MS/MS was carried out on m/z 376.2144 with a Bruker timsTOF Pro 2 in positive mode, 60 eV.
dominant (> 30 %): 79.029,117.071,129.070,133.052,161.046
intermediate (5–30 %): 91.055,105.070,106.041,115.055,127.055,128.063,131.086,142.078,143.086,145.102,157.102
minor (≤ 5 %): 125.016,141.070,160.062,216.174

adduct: [M+H]+
formula: C22H25N5O
smiles: O=C(Cc1nc2ncccn2n1)N1CCCC2(CCCCc3ccccc32)C1
